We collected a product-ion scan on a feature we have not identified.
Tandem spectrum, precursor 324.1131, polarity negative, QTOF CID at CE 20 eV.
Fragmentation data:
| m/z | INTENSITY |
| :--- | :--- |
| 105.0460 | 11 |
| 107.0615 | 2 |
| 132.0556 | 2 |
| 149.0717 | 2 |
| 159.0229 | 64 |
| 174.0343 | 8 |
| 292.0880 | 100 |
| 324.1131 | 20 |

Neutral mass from [M-H]-: 324.1131 + 1.0073 = 325.1204 Da.
Of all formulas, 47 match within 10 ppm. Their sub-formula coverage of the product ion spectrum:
C13H19N5O3S -1.5 ppm, 100%
C11H13F2N9O -2.3 ppm, 100%
C21H15N3O -3.5 ppm, 100%
Equally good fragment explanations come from C13H19N5O3S and C21H15N3O. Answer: C13H19N5O3S, with -1.5 ppm error and RDBE 7.
Going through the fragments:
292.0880 C12H14N5O2S-, loss of methanol (CH4O)
174.0343 C5H8N3O2S-, loss of C8H10N2O
159.0229 C5H7N2O2S-, loss of C8H11N3O
105.0460 C6H5N2-, loss of C7H13N3O3S
Here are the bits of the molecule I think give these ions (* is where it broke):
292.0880 *C1CC(c2ncc[nH]2)N(S(=O)(=O)c2cn(C)c(C)n2)C1
174.0343 *N(*)S(=O)(=O)c1cn(C)c(C)n1
159.0229 *S(=O)(=O)c1cn(C)c(C)n1
Best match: 4-{[(4R)-2-(1H-imidazol-2-yl)-4-methoxypyrrolidin-1-yl]sulfonyl}-1,2-dimethyl-1H-imidazole (C13H19N5O3S), SMILES COC1CC(c2ncc[nH]2)N(S(=O)(=O)c2cn(C)c(C)n2)C1
